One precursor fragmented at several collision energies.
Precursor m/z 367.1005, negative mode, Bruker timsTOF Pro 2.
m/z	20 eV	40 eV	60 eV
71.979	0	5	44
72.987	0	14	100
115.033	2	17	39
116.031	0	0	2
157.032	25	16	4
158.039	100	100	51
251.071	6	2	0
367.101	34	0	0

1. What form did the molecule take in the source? [M-H]-
2. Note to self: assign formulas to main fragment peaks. 158.039 C5H8N3OS-
3. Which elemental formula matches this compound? C16H21ClN4O2S
4. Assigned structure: CCCn1c(O)nnc1SC(C(=O)Nc1ccccc1Cl)C(C)C
